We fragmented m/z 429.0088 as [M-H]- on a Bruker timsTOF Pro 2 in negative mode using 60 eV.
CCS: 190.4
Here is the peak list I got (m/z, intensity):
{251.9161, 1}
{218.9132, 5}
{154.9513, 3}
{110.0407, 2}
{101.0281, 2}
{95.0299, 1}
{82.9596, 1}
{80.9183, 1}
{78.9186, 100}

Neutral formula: C17H17BrF2N2O2S. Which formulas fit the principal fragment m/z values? 218.9132 C6H4BrO2S-, 78.9186 Br-. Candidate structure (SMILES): O=S(=O)(NCC1CCN(c2ccc(F)cc2)C1)c1cc(Br)ccc1F. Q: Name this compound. 5-bromo-2-fluoro-N-{[1-(4-fluorophenyl)pyrrolidin-3-yl]methyl}benzene-1-sulfonamide.
